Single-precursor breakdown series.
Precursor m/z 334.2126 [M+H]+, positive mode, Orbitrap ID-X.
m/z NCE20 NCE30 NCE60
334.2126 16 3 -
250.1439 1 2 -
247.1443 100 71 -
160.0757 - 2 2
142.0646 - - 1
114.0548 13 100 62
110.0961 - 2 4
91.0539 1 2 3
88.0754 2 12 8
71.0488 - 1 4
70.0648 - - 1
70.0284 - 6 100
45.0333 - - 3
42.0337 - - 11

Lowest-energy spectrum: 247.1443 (C14H19N2O2+) on top. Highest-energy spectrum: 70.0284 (C3H4NO+) on top.
{"fragments": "247.1443 C14H19N2O2+, 114.0548 C5H8NO2+, 88.0754 C4H10NO+, 70.0284 C3H4NO+, 42.0337 C2H4N+", "formula": "C18H27N3O3", "smiles": "Cc1cccc(C(CNC(=O)N2CCOCC2)N2CCOCC2)c1"}
